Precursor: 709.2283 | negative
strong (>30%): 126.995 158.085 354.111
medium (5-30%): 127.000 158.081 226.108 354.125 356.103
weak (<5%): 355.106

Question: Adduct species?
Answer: [2M-H]-
Question: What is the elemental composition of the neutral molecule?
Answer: C17H22ClNO5
Question: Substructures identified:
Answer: carboxylic acid, amide, benzene ring, aryl chloride
Question: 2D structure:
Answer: O=C(O)CN(C(=O)CCCOc1ccccc1Cl)C1CCOCC1
Question: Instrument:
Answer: Bruker timsTOF Pro 2
Question: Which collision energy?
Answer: stepped 20/40/60 eV
Question: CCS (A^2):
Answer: 261.9
